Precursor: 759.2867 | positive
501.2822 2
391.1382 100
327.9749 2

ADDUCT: [2M+Na]+
NEUTRAL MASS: 368.1485
FORMULA: C19H20N4O4
INSTRUMENT: Bruker timsTOF Pro 2
COLLISION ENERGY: 20 eV
CCS: 265.3
